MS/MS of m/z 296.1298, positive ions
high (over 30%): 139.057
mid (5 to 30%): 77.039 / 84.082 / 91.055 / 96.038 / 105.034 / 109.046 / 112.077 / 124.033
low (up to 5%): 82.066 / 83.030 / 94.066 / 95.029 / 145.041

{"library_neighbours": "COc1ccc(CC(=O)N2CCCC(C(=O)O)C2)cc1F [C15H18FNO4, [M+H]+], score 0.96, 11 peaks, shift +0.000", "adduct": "[M+H]+", "candidate_formulas": "C15H18FNO4 (+1.8 ppm), C12H19F2NO5 (-2.1 ppm), C18H17NO3 (+5.7 ppm), C10H18F5NO3 (+6.2 ppm); 26 CHNOPSFCl formulas within 10 ppm", "formula": "C15H18FNO4", "fragments": "139.057 C8H8FO+; 109.046 C7H6F+; 96.038 C6H5F+", "smiles": "COc1ccc(CC(=O)N2CCC(C(=O)O)CC2)cc1F", "instrument": "Bruker timsTOF Pro 2", "collision_energy": "60 eV", "ccs": "169.0"}
